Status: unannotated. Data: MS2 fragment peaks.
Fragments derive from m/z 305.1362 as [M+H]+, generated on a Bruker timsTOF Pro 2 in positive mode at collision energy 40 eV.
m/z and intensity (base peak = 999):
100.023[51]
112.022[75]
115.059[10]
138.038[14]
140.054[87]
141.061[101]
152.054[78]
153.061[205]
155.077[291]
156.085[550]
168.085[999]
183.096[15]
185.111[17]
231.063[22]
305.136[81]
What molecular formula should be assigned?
C13H24N2O2S2
Structure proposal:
CCCCS(=O)(=O)NCCc1nc(C(C)(C)C)cs1
